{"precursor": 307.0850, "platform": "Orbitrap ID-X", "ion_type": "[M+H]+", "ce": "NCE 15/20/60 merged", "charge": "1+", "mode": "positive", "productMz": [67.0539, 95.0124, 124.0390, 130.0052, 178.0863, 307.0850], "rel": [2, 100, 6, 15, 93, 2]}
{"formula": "C15H15ClN2O3", "smiles": "O=C(c1ccco1)N1CCC(Oc2ccncc2Cl)CC1"}
